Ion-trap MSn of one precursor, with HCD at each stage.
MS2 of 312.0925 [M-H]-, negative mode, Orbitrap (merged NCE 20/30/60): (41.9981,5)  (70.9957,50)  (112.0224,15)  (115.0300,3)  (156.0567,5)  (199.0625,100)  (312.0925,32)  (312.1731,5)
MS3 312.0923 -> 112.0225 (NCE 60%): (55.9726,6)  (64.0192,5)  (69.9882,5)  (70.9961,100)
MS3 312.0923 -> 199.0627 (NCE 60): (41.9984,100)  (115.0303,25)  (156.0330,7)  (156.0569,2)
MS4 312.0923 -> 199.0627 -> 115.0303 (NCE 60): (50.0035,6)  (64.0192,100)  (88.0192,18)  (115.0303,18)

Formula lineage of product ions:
C15H14N5OS- -(C10H8N4O)-> C5H6NS-
C15H14N5OS- -(C5H7NS)-> C10H7N4O-
Q: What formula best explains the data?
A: C15H15N5OS
Q: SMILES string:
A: Cc1nc(-c2cccc(NC(=O)c3sc(C)nc3C)c2)n[nH]1
